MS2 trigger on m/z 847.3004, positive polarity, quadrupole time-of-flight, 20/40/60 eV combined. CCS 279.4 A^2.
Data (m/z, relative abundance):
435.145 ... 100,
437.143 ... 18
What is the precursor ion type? [2M+Na]+
Based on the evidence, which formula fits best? C23H25ClN2O3
